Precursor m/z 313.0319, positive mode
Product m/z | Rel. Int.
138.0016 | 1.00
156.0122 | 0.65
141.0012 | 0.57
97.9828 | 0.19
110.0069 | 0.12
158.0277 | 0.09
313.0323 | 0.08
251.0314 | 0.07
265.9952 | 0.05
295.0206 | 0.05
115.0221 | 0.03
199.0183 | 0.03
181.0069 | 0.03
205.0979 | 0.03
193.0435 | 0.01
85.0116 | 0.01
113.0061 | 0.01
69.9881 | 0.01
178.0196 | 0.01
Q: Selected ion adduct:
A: [M+H]+
Q: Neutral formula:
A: C12H12N2O4S2
Q: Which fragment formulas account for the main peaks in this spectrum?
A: 265.9952 C11H8NO3S2+, 251.0314 C11H11N2OS2+, 158.0277 C6H8NO2S+, 156.0122 C6H6NO2S+, 141.0012 C6H5O2S+, 138.0016 C6H4NOS+, 110.0069 C5H4NS+, 97.9828 C4H2OS+
Q: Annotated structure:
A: COc1csc(C(=O)NCCc2nc(C(=O)O)cs2)c1
Q: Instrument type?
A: Bruker timsTOF Pro 2
Q: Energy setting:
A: 20/40/60 eV combined
Q: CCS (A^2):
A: 168.9
